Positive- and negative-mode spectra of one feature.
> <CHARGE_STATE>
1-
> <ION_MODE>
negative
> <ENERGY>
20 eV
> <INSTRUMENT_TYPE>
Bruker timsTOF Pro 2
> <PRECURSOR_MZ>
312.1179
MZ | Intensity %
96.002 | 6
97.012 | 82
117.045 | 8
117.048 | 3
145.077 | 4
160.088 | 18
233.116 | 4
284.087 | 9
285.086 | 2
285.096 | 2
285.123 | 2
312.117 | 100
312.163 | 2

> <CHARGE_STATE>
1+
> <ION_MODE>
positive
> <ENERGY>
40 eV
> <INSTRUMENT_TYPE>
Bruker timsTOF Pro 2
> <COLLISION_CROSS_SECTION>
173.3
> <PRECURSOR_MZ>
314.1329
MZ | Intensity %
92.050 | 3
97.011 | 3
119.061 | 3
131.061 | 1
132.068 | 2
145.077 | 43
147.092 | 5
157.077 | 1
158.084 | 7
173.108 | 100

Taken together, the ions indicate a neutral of 313.1252 from 312.1179 as [M-H]-; 313.1256 from 314.1329 as [M+H]+.
Which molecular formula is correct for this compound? C17H19N3OS
Key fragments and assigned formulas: from the [M+H]+ precursor, 173.108 C11H13N2+, 158.084 C10H10N2+, 147.092 C9H11N2+, 145.077 C9H9N2+
SMILES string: c12ccccc1n(CC)c(C(C)NC(=O)Cc1cccs1)n2
Proposed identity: N-[1-(1-ethyl-1H-1,3-benzodiazol-2-yl)ethyl]-2-(thiophen-2-yl)acetamide
